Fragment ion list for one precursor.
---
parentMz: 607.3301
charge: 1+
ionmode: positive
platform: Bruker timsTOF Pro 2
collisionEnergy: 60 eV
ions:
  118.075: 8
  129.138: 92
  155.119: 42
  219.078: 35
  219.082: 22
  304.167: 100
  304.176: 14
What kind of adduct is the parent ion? [2M+H]+. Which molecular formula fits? C13H25N3O3S. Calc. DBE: 3. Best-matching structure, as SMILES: O=C(NCCN1CCCCC1)NCC1CCS(=O)(=O)C1. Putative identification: 3-[(1,1-dioxo-1lambda6-thiolan-3-yl)methyl]-1-[2-(piperidin-1-yl)ethyl]urea.
